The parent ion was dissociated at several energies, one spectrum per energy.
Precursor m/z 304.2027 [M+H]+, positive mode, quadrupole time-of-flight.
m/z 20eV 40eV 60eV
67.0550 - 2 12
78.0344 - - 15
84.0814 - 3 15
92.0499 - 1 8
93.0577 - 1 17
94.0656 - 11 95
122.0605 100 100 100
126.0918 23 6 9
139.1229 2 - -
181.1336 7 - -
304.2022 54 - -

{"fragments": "126.0918 C7H12NO+, 122.0605 C7H8NO+, 94.0656 C6H8N+, 93.0577 C6H7N+, 84.0814 C5H10N+, 78.0344 C5H4N+, 67.0550 C5H7+", "formula": "C17H25N3O2", "smiles": "COc1ccc(CN2CCCC2CN(C(C)=O)C2CC2)cn1"}
